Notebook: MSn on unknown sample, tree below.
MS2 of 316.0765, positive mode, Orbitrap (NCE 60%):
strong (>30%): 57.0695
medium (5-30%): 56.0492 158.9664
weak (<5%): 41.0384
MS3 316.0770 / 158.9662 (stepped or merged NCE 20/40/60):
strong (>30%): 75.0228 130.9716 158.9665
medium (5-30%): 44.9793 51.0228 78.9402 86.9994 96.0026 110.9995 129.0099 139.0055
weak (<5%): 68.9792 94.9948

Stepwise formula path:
C14H19ClNO3S+, minus C8H15NO2 gives C6H4ClOS+
ADDUCT: [M+H]+
FORMULA: C14H18ClNO3S
SMILES: S(=O)(=O)(c1ccc(Cl)cc1)C1CN(C(=O)C(C)(C)C)C1
